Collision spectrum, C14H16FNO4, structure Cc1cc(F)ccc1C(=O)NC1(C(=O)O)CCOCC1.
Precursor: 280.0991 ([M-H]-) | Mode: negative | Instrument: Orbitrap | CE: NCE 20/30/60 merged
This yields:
- +++ [> 30 %]: 109.0454 [C7H6F-]; 236.1085 [C13H15FNO2-]; 280.0982 [C14H15FNO4-]
- ++ [5–30 %]: 89.0392 [C7H5-]
- + [≤ 5 %]: 41.9981 [CNO-]
